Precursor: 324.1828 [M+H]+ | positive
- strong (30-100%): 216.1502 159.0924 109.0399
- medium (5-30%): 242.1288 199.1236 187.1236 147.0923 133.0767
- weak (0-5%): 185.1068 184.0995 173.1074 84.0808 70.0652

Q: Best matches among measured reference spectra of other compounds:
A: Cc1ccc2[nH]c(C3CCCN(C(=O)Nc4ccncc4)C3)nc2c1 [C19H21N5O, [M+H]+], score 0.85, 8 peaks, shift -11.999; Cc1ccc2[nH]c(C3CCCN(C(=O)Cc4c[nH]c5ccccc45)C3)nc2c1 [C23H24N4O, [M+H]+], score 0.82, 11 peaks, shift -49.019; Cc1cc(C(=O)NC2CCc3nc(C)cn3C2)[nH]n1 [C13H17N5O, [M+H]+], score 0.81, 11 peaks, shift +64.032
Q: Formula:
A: C18H21N5O
Q: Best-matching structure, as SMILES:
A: n1c(C2CCCN(C(=O)c3cn[nH]c3C)C2)[nH]c2ccc(C)cc12
Q: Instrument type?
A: Bruker timsTOF Pro 2
Q: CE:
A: 40 eV
Q: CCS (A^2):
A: 178.7
